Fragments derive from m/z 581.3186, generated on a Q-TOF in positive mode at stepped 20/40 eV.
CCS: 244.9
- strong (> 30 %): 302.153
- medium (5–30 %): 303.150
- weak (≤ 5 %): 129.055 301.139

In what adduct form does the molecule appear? [2M+Na]+
Mass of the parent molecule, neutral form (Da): 279.1635
Formula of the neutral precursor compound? C16H22FNO2
